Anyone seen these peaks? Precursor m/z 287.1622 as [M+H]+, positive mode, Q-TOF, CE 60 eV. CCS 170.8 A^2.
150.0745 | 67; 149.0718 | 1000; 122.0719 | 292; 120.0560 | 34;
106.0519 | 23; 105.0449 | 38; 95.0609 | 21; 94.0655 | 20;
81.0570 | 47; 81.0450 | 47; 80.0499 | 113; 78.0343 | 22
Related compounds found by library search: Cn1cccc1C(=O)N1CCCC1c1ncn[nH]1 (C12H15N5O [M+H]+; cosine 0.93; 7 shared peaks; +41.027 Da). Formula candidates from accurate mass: C14H18N6O (+2.5 ppm), C18H22O3 (-6.9 ppm), C9H18F4N6 (+7.0 ppm); 19 CHNOPSFCl formulas within 10 ppm. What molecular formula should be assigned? C14H18N6O. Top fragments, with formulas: 149.0718 C8H9N2O+, 122.0719 C6H8N3+, 120.0560 C6H6N3+, 105.0449 C6H5N2+, 81.0450 C4H5N2+, 80.0499 C5H6N+. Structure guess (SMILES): Cn1nc(C(=O)NC2CCCn3ncnc32)cc1C1CC1.
